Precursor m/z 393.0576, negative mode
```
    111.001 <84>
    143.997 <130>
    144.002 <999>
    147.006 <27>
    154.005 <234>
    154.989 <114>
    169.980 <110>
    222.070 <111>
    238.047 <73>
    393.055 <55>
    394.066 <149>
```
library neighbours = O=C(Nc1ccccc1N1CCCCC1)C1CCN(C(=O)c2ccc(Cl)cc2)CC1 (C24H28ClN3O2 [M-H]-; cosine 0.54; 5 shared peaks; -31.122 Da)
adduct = [M-H]-
candidate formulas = C19H17Cl2FN2O2 (-0.6 ppm), C9H16F6N2O6S (+3.9 ppm), C16H17ClF2O7 (+4.5 ppm); 219 CHNOPSFCl formulas within 10 ppm
formula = C19H17Cl2FN2O2
precursor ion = C19H16Cl2FN2O2-
fragments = 154.005 C7H5ClNO-, 144.002 C6H4ClFN-, 111.001 C6H4Cl-
smiles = O=C(Nc1ccc(F)c(Cl)c1)C1CCN(C(=O)c2ccc(Cl)cc2)CC1
instrument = Bruker timsTOF Pro 2
collision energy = 40 eV
ccs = 207.4
